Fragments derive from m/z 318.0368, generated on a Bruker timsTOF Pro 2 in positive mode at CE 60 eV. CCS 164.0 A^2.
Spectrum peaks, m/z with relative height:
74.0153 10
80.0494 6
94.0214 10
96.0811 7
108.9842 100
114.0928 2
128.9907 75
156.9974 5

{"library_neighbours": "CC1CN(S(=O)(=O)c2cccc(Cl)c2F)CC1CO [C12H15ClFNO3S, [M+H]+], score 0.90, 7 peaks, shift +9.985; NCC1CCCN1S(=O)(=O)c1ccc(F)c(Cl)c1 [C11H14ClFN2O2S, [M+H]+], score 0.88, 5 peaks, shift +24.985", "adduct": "[M+H-H2O]+", "formula": "C13H15ClFNO4S", "fragments": "128.9907 C6H3ClF+, 108.9842 C6H2Cl+, 74.0153 C6H2+", "smiles": "O=C(O)CCC1CCCN1S(=O)(=O)c1cccc(Cl)c1F", "name": "3-[1-(3-chloro-2-fluorobenzenesulfonyl)pyrrolidin-2-yl]propanoic acid"}
